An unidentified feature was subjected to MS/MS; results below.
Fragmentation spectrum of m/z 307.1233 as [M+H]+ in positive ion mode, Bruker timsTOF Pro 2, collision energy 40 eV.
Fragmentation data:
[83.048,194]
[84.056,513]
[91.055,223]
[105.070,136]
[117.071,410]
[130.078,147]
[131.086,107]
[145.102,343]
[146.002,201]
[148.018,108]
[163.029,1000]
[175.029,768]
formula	C14H18N4O2S
smiles	Cn1cnnc1S(=O)(=O)N1CCC(C)(c2ccccc2)C1
